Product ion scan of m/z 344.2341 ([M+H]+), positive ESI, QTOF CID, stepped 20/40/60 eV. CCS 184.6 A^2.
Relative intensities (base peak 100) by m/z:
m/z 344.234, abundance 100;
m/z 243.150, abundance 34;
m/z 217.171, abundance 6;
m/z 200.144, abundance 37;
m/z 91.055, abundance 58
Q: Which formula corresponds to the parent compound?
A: C20H29N3O2
Q: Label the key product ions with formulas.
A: 243.150 C15H19N2O+, 200.144 C14H18N+, 91.055 C7H7+
Q: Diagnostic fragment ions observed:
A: 91.055 = benzyl/tropylium
Q: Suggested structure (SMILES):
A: O=C(NCC1CCCO1)NC1CC2CCC(C1)N2Cc1ccccc1
